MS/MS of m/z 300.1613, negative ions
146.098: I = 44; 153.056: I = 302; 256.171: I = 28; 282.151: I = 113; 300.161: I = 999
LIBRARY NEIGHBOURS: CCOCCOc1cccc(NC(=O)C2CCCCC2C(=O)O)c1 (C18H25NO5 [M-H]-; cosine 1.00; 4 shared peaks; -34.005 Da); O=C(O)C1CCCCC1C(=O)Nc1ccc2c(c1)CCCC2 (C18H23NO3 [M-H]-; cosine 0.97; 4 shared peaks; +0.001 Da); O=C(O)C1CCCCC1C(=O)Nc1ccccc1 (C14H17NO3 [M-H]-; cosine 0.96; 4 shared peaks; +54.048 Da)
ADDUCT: [M-H]-
FORMULA: C18H23NO3
NEUTRAL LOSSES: H2O (water) to 282.151
SMILES: O=C(O)C1CCCCC1C(=O)Nc1cccc2c1CCCC2
INSTRUMENT: Orbitrap ID-X
COLLISION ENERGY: NCE 20%
